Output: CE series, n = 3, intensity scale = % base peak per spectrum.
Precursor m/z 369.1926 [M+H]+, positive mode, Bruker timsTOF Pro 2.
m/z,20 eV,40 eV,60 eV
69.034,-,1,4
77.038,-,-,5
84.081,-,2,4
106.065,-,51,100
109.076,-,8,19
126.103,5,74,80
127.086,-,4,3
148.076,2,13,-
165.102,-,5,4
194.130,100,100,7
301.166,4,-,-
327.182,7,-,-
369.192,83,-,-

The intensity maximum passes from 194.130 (C10H16N3O+) at low energy to 106.065 (C7H8N+) at high energy.
Peak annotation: 194.130 C10H16N3O+; 148.076 C9H10NO+; 126.103 C6H12N3+; 109.076 C6H9N2+; 106.065 C7H8N+
Which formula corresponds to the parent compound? C20H24N4O3
Known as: N-(4-{2-[3-(5-cyclopropyl-1,2,4-oxadiazol-3-yl)piperidin-1-yl]-2-oxoethyl}phenyl)acetamide
SMILES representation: CC(=O)Nc1ccc(CC(=O)N2CCCC(c3noc(C4CC4)n3)C2)cc1
